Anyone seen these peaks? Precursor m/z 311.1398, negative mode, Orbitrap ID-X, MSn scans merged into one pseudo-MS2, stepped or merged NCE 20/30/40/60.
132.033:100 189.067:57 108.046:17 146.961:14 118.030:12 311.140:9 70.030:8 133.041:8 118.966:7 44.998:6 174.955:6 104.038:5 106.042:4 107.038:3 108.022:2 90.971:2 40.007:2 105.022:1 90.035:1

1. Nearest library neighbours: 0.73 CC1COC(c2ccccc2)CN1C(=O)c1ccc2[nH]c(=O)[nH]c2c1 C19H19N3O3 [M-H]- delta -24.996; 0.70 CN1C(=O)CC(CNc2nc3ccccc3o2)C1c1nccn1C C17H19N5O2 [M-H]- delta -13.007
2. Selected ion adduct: [M-H]-
3. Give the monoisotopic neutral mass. 312.1474
4. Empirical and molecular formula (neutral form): C18H20N2O3
5. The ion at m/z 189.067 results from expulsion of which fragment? C8H10O
6. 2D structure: c1ccc2oc(NCC(C)(O)Cc3ccc(OC)cc3)nc2c1
